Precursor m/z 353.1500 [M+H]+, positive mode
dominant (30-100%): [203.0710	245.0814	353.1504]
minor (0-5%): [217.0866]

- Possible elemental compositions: C20H20N2O4 (+1.2 ppm), C8H23F3N8S2 (-3.4 ppm), C14H22F2N2O6 (-5.3 ppm), C13H22F6N2S (+5.5 ppm); 76 CHNOPSFCl formulas within 10 ppm
- Composition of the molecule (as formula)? C20H20N2O4
- Note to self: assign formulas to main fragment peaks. 245.0814 C14H13O4+, 203.0710 C12H11O3+
- Precursor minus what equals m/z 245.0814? C6H8N2
- Calculate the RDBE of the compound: 12
- Is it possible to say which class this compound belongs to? Phenylpropanoids and polyketides / Coumarins and derivatives
- Give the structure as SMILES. COc1ccc2c(C)c(CCC(=O)NCc3ccncc3)c(=O)oc2c1
- Instrument: Bruker timsTOF Pro 2
- Energy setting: 20 eV
- CCS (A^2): 183.8
